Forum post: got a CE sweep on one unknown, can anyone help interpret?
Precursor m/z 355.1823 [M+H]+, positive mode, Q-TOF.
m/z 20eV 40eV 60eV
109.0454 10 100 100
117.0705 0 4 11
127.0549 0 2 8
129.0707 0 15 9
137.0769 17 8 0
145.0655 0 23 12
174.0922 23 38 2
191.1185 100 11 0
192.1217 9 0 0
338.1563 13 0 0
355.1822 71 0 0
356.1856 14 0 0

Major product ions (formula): 338.1563 C21H21FNO2+, 137.0769 C9H10F+, 109.0454 C7H6F+. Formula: C21H23FN2O2. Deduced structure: CC(Cc1cccc(F)c1)C(=O)N1CC(C(N)=O)C(c2ccccc2)C1.
